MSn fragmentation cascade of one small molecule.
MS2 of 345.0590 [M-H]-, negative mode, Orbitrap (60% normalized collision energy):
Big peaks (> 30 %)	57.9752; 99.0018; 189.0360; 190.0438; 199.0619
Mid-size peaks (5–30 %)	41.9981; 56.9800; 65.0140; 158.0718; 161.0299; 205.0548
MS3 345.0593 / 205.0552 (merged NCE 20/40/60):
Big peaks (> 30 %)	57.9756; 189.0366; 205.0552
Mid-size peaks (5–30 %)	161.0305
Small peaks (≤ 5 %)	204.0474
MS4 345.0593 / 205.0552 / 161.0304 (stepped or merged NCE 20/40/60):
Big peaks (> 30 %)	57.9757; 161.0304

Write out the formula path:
C14H13N6OS2-, minus C5H4N2OS gives C9H9N4S-, minus H2N3 gives C9H7NS-
Which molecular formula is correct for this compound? C14H14N6OS2. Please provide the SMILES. Cc1ccc(-c2nnc(SCC(=O)Nc3nccs3)n2N)cc1.
